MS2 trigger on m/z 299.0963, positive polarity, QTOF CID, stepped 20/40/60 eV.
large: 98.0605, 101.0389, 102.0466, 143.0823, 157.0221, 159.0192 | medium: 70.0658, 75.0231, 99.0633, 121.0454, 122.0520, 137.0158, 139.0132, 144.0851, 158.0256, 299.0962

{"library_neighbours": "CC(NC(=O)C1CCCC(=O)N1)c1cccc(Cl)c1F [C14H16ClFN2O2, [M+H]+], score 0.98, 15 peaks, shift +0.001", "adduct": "[M+H]+", "candidate_formulas": "C16H20Cl2O (-0.3 ppm), C14H16ClFN2O2 (+2.0 ppm), C14H18O5S (+5.1 ppm), C17H12F2N2O (-9.2 ppm); 44 CHNOPSFCl formulas within 10 ppm", "formula": "C14H16ClFN2O2", "groups": "amide, lactam, benzene ring, aryl fluoride, aryl chloride", "smiles": "CC(NC(=O)C1CCCC(=O)N1)c1cc(Cl)ccc1F"}
